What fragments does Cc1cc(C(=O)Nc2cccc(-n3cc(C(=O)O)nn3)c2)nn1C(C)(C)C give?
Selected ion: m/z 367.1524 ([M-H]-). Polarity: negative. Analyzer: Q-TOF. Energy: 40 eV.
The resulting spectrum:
81.046  98 [C4H5N2-]
132.056  53
157.039  100 [C9H5N2O-]
255.138  48
